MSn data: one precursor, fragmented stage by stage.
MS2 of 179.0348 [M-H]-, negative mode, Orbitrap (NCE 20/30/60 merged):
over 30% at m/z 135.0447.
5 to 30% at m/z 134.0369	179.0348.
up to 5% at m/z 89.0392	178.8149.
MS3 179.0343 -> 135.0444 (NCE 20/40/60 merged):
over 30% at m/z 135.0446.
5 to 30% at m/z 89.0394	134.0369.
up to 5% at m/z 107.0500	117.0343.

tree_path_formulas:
C9H7O4- -(CO2)-> C8H7O2-
- Which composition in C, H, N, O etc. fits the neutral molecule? C9H8O4
- Classify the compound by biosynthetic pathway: Shikimates and Phenylpropanoids > Phenylpropanoids (C6-C3) > Cinnamic acids and derivatives
- SMILES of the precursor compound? O=C(O)C=Cc1ccc(O)c(O)c1
- Name: caffeic acid
- Taxonomic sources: Vitis vinifera, Olea europaea, Actaea racemosa, Malus pumila and 431 more
